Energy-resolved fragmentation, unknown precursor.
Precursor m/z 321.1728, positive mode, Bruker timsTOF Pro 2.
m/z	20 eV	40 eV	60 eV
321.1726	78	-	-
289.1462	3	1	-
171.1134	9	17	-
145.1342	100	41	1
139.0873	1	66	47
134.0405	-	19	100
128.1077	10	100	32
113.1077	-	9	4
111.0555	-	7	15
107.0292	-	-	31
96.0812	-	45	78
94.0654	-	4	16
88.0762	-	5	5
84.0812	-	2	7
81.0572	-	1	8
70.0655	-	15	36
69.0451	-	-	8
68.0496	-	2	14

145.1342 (C7H17N2O+) is most intense at low collision energy but is overtaken by 134.0405 (C8H5FN+) at high collision energy.
1. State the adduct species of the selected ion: [M+H]+
2. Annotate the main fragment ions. 171.1134 C8H15N2O2+, 145.1342 C7H17N2O+, 134.0405 C8H5FN+, 128.1077 C7H14NO+, 111.0555 C5H7N2O+, 107.0292 C7H4F+, 96.0812 C6H10N+, 94.0654 C6H8N+
3. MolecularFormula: C16H21FN4O2
4. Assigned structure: COCCN1CCC(NC(=O)NCc2cc(C#N)ccc2F)C1
